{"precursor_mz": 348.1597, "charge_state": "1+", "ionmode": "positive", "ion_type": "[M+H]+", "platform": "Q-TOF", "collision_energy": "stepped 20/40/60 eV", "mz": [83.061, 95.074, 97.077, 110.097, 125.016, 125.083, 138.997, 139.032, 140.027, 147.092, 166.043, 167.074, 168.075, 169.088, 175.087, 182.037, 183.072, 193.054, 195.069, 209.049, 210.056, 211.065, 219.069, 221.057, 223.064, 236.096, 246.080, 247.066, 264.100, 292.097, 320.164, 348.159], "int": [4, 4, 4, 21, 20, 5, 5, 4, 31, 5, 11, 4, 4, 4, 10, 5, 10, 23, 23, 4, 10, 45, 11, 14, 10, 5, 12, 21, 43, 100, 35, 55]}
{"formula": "C17H22ClN5O", "name": "4-[(1-tert-butyl-1H-1,2,3-triazol-4-yl)methyl]-3-(2-chlorophenyl)piperazin-2-one", "smiles": "N1CCN(Cc2cn(C(C)(C)C)nn2)C(c2ccccc2Cl)C1=O"}
